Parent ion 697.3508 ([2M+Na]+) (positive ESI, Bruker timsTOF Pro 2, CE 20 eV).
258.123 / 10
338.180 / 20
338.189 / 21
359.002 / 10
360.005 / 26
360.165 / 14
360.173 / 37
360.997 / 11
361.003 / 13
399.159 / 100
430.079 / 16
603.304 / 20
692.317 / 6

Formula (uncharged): C17H24FN3O3. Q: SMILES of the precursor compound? CC1(C)COCC1NC(=O)N1CCC(Oc2ncccc2F)CC1.
